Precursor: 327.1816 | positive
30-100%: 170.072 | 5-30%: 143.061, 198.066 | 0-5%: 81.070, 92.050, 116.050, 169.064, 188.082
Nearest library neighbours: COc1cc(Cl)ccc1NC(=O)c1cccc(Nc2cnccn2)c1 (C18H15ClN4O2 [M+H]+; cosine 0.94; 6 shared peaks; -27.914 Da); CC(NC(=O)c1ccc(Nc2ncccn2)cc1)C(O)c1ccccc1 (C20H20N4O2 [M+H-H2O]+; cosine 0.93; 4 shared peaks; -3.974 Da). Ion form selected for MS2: [M+H]+. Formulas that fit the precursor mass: C18H22N4O2 (+0.1 ppm), C13H25F3N4S (-2.7 ppm), C13H23ClN8 (+2.8 ppm), C11H19FN10O (+4.9 ppm); 18 CHNOPSFCl formulas within 5 ppm. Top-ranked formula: C18H22N4O2. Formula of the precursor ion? C18H23N4O2+. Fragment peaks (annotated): 198.066 C11H8N3O+; 170.072 C10H8N3+; 143.061 C9H7N2+. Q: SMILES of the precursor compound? C1CC(C)(OC)CCN1C(=O)c1cccc(Nc2cnccn2)c1. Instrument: Orbitrap ID-X. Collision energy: 60% (normalized).
